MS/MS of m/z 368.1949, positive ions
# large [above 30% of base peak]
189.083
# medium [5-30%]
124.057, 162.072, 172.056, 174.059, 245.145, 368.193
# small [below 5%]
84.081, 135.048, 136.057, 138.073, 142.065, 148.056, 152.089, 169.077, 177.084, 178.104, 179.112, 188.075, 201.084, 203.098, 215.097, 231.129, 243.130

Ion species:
[M+H]+
Formula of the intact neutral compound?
C19H24F3N3O
Annotated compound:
5-[2-(2,2-difluoroethoxy)ethyl]-1-(4-fluorophenyl)-7,7-dimethyl-1H,4H,5H,6H,7H,8H-pyrazolo[4,3-c]azepine
Annotated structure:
CC1(C)Cc2c(cnn2-c2ccc(F)cc2)CN(CCOCC(F)F)C1
Instrument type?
Bruker timsTOF Pro 2
Energy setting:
40 eV
Collision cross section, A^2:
183.2
